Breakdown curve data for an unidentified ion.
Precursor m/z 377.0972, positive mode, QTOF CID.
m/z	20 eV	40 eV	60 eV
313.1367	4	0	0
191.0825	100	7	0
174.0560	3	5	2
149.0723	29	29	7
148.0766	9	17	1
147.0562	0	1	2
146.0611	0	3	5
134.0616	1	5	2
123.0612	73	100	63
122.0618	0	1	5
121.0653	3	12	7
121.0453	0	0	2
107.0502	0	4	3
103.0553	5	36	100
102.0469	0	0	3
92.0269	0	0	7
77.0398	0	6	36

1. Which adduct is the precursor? [M+H]+
2. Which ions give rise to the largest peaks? 123.0612 C8H8F+
3. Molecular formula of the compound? C18H17FN2O4S
4. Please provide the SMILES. COc1ccc(-c2noc(CS(=O)(=O)C(C)c3ccccc3F)n2)cc1
